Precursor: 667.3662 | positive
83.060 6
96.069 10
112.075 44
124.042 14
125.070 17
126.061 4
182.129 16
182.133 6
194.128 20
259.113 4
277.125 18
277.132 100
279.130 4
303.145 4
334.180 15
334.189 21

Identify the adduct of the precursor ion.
[2M+H]+
Formula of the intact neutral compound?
C16H23N5O3
Structure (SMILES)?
Cc1noc(C)c1C(=O)NCC1OCCN(C)C1c1cncn1C
Which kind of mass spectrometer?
Bruker timsTOF Pro 2
Energy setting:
60 eV
Collision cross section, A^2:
242.1
